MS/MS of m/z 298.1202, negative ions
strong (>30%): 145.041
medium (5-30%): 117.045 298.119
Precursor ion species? [M-H]-
What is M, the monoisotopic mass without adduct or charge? 299.1270
Which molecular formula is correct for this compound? C16H17N3O3
What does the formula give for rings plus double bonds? 10
What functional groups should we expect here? amide; alcohol; benzene ring
In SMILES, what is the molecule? O=C(NC1CC2CC(O)C1C2)c1n[nH]c2ccccc2c1=O
Can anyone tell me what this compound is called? N-[(1RS,2RS&,4SR,6SR&)-6-hydroxybicyclo[2.2.1]heptan-2-yl]-4-oxo-1,4-dihydrocinnoline-3-carboxamide
Instrument: Bruker timsTOF Pro 2
Energy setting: 40 eV
CCS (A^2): 172.5
